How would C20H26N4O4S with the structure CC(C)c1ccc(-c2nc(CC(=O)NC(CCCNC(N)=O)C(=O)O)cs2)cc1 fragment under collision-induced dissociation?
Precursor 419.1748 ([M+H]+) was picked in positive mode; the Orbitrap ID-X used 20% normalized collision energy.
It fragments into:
<peaks>
- 402.148[1.00]
- 358.158[0.33]
- 419.174[0.25]
- 244.079[0.15]
- 262.089[0.10]
- 113.070[0.07]
- 376.170[0.07]
- 130.097[0.07]
- 243.093[0.06]
</peaks>
